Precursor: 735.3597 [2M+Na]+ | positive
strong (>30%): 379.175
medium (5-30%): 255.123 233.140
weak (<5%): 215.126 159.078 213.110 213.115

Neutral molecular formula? C19H24N4O3
Calculated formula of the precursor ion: C38H48N8NaO6+
What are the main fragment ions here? 379.175 C19H24N4NaO3+; 233.140 C12H17N4O+; 215.126 C10H16N4Na+
Resolved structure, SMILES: COc1ccccc1OCC(=O)N1CCCC1c1ccc(N(C)C)nn1
Library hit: 1-{2-[6-(dimethylamino)pyridazin-3-yl]pyrrolidin-1-yl}-2-(2-methoxyphenoxy)ethan-1-one
Instrument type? Bruker timsTOF Pro 2
Energy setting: 20/40/60 eV combined
Collision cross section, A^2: 269.2
